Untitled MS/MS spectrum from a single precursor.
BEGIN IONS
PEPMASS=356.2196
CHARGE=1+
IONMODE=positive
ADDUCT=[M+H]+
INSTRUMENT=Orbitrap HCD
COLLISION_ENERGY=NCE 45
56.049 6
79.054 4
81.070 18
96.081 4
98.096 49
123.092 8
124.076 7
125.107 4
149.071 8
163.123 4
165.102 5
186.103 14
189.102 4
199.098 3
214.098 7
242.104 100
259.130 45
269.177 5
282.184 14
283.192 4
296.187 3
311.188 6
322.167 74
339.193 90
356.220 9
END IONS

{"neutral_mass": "355.2121", "precursor_ion": "C18H26N7O+", "fragments": "339.193 C18H23N6O+, 322.167 C18H20N5O+, 259.130 C12H15N6O+, 242.104 C12H12N5O+, 123.092 C7H11N2+, 98.096 C6H12N+, 81.070 C6H9+, 56.049 C3H6N+", "neutral_losses": "H3N (ammonia) to 339.193", "formula": "C18H25N7O", "rdbe": "10", "class": "Carboxylic acids and derivatives / Carboxylic acid derivatives", "groups": "amide, primary amine, pyridine", "smiles": "Cc1ccc(Nc2cc(NC3CCCCC3N)nnc2C(N)=O)nc1C"}
